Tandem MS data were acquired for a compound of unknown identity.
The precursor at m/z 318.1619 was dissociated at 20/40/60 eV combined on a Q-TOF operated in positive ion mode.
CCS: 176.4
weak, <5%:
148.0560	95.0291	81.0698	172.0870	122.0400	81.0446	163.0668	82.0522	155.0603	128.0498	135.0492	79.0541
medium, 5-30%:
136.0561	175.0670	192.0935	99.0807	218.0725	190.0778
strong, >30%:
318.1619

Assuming [M+H]+, what neutral mass results? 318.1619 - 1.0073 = 317.1546 Da.
For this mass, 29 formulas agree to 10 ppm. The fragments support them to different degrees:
C10H20FN9S -0.1 ppm, 54%
C8H22F2N7O2P +1.8 ppm, 67%
C17H20FN3O2 +2.1 ppm, 96%
C10H17F2N9O +7.0 ppm, 74%
C12H18F3N7 -9.3 ppm, 54%
Since C17H20FN3O2 explains more fragment intensity than any rival, it was chosen (+2.1 ppm, RDBE 9).
Formulas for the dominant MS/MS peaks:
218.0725 C11H9FN3O+, loss of C6H12O
192.0935 C10H11FN3+, loss of C7H10O2
190.0778 C10H9FN3+, loss of C7H12O2
175.0670 C10H8FN2+, loss of C7H13NO2
99.0807 C6H11O+, loss of C11H10FN3O
Assigned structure Cc1c(NC(=O)C2CCCOC2C)cnn1-c1ccccc1F; molecular formula C17H20FN3O2.
